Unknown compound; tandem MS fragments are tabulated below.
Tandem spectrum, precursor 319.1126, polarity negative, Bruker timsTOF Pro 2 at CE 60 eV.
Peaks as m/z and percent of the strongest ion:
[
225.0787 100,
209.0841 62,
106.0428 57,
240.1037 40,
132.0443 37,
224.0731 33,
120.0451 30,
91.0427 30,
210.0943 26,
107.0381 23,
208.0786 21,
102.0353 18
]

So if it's [M-H]-, the molecule itself is 319.1126 + 1.0073 = 320.1199 Da.
formula_candidates=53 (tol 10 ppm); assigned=C16H20N2O3S; error=+1.3 ppm; rdbe=8
Working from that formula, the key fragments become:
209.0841 C14H11NO-, loss of C2H8NO2S
132.0443 C8H6NO-, loss of C8H13NO2S
106.0428 C7H6O-, loss of C9H13N2O2S
102.0353 C7H4N-, loss of C9H15NO3S
91.0427 C6H5N-, loss of C10H14NO3S
Product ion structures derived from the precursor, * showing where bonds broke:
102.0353 *CNc1ccc(*)cc1
91.0427 *Nc1ccc(*)cc1
Structure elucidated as CNS(=O)(=O)c1ccc(NCc2ccc(C)c(OC)c2)cc1; its formula is C16H20N2O3S.
